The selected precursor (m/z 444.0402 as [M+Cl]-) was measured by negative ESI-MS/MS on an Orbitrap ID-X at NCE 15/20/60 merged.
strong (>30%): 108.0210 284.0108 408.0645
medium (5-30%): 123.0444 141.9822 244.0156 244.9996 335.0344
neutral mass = 409.0717
precursor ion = C22H16Cl2NO5-
fragments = 408.0645 C22H15ClNO5-
neutral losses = ClH (hydrogen chloride) to 408.0645
formula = C22H16ClNO5
rdbe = 15
groups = amide; methoxy; benzene ring; aryl chloride
smiles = c1ccc2c(=O)c3ccc(NC(=O)COc4ccc(OC)cc4)cc3oc2c1Cl
